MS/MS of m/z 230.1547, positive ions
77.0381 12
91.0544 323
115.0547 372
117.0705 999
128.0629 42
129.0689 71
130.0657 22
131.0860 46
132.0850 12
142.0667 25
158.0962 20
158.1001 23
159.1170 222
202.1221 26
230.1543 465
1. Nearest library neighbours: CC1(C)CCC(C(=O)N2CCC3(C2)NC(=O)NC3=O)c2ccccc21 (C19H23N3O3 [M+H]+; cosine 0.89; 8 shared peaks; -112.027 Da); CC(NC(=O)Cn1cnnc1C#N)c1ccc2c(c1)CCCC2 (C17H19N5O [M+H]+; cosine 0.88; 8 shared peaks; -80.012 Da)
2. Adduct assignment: [M+H-NH3]+
3. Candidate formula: C15H22N2O
4. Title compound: 3-amino-1-(1-propyl-1,2,3,4-tetrahydroisoquinolin-2-yl)propan-1-one
5. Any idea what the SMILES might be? CCCC1c2ccccc2CCN1C(=O)CCN
6. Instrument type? Bruker timsTOF Pro 2
7. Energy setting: stepped 20/40/60 eV
8. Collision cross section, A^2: 153.3
